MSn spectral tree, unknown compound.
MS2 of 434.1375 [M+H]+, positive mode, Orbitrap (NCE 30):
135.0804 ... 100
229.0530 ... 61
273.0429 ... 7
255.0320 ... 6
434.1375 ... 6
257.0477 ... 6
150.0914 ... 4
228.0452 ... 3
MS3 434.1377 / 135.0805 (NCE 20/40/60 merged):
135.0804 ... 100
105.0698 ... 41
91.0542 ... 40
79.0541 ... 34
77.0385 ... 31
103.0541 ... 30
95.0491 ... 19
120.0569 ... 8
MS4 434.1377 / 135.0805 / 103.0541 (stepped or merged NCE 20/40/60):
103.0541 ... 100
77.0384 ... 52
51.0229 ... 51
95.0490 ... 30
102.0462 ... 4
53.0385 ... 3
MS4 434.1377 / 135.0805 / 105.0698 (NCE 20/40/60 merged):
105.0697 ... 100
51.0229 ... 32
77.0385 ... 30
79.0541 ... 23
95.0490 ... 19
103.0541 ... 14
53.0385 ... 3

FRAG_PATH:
C23H21ClN5O2+, minus C14H10ClN5O gives C9H11O+, minus CH4O gives C8H7+
C23H21ClN5O2+, minus C14H10ClN5O gives C9H11O+, minus CH2O gives C8H9+
Write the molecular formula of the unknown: C23H20ClN5O2
Structure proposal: COc1ccc(C(C)NC(=O)c2nnn(-c3ccc(Cl)cc3)c2-c2cccnc2)cc1
